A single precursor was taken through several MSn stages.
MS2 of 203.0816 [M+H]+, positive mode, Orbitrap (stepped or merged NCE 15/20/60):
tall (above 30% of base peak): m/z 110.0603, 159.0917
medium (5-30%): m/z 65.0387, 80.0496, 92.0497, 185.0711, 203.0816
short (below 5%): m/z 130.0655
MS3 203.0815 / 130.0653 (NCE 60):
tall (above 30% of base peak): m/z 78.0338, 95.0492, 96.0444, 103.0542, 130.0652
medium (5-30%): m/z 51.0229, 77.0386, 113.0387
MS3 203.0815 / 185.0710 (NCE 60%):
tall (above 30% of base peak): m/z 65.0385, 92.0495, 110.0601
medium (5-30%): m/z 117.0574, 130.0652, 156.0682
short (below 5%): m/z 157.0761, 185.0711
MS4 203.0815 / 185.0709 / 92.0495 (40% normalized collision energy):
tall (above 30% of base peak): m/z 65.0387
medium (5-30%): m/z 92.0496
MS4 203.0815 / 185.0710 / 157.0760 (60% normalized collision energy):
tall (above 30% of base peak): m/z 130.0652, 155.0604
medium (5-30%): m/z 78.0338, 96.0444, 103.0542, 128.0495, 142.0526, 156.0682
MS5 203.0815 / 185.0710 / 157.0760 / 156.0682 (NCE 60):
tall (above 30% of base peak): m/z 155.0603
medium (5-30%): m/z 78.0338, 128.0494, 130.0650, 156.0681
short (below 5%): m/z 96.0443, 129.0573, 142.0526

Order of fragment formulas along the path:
C11H11N2O2+, minus H2O gives C11H9N2O+, minus C5H3NO gives C6H6N+
C11H11N2O2+, minus H2O gives C11H9N2O+, minus CO gives C10H9N2+, minus H gives C10H8N2+
FORMULA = C11H10N2O2
SMILES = O=C(O)c1cccn1Cc1ccccn1
